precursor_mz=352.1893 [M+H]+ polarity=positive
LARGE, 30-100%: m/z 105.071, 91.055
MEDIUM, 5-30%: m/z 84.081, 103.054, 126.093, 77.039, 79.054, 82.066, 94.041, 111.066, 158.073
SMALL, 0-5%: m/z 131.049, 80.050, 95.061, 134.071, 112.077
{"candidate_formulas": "C12H23F2N7O3 (-2.9 ppm), C18H21N7O (+3.6 ppm), C19H26FNO4 (-7.3 ppm), C15H27F2N3O2S (+8.0 ppm); 38 CHNOPSFCl formulas within 10 ppm", "formula": "C18H21N7O", "fragments": "126.093 C7H12NO+, 105.071 C8H9+, 103.054 C8H7+, 91.055 C7H7+, 84.081 C5H10N+", "name": "3-phenyl-1-[4-({[1,2,3,4]tetrazolo[1,5-b]pyridazin-6-yl}amino)piperidin-1-yl]propan-1-one", "smiles": "O=C(CCc1ccccc1)N1CCC(Nc2ccc3nnnn3n2)CC1", "instrument": "Bruker timsTOF Pro 2", "collision_energy": "60 eV", "ccs": "179.9"}
